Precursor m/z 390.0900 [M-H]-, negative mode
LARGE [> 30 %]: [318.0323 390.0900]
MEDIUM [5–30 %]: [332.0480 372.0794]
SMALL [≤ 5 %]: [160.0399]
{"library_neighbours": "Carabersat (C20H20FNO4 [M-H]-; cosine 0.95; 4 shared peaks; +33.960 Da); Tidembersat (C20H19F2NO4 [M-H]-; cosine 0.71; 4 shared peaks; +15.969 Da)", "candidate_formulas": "C19H19FNO5P (-3.1 ppm), C17H18F4NO3P (+3.2 ppm), C20H19ClFNO4 (-3.5 ppm); 80 CHNOPSFCl formulas within 5 ppm", "formula": "C20H19ClFNO4", "class": "Benzopyrans / 1-benzopyrans", "smiles": "CC(=O)c1ccc2c(c1)C(NC(=O)c1ccc(F)c(Cl)c1)C(O)C(C)(C)O2", "name": "Tonabersat", "instrument": "Orbitrap ID-X", "collision_energy": "NCE 20"}
